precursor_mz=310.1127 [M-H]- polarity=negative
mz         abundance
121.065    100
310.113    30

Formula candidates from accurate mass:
C17H23Cl2N (-2.5 ppm), C15H21NO4S (+2.7 ppm), C11H20F2N3O3P (-3.4 ppm), C13H23F2NOS2 (+3.4 ppm), C9H22N5O3PS (+6.0 ppm); 35 CHNOPSFCl formulas within 10 ppm
Chemical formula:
C15H21NO4S
Groups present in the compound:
amide, sulfone, benzene ring
Molecular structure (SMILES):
N(C(=O)CCOc1ccc(C)c(C)c1)C1CCS(=O)(=O)C1
Which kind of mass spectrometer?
Bruker timsTOF Pro 2
Which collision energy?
20 eV
CCS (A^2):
182.6
